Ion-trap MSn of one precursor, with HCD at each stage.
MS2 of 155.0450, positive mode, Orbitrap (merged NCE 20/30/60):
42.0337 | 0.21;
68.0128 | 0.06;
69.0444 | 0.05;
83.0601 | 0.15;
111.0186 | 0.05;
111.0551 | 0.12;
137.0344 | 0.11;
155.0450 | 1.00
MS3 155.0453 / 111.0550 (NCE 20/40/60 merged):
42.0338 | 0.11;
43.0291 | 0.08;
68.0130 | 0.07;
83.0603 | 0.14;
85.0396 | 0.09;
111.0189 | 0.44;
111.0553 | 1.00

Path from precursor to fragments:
C6H7N2O3+, minus CO2 gives C5H7N2O+
Adduct: [M+H]+
Formula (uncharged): C6H6N2O3
Which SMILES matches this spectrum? O=C(O)c1cnn2c1OCC2
